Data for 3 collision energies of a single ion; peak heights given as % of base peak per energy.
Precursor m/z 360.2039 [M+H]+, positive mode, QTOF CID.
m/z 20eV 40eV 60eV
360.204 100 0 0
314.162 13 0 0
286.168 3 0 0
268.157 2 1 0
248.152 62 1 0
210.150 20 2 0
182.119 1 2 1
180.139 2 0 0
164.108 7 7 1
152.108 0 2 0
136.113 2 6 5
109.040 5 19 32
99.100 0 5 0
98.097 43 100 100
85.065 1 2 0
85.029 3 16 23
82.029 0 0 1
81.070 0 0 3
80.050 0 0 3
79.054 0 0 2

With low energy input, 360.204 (C18H26N5O3+) is the prominent product ion; with high energy input, 98.097 (C6H12N+) is.
Assigned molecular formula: C18H25N5O3. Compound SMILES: CCOC1CC1C(=O)N1CCCCCC1c1noc(-c2cnn(C)c2)n1.
